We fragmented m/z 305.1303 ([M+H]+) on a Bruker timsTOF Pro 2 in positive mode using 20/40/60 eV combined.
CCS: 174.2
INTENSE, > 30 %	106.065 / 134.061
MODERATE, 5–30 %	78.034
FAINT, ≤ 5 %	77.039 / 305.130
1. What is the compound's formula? C16H17FN2O3
2. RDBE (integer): 9
3. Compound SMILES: c1ccc(CCC(=O)Nc2cc(F)c(OC)cc2OC)nc1
4. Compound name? N-(5-fluoro-2,4-dimethoxyphenyl)-3-(pyridin-2-yl)propanamide
